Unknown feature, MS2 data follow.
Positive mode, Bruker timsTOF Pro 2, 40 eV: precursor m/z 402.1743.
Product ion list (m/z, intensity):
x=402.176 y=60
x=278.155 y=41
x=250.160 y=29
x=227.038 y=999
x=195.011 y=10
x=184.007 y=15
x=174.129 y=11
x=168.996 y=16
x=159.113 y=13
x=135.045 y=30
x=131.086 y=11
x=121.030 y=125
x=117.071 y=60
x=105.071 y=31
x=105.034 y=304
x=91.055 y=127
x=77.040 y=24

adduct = [M+H]+
formula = C22H27NO4S
smiles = COCCS(=O)(=O)c1ccc(C(=O)N2CCCC(C)(c3ccccc3)C2)cc1
